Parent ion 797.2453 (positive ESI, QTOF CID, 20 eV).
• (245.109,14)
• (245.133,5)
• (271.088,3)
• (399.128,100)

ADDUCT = [2M+H]+
FORMULA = C15H22N6O3S2
RDBE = 8
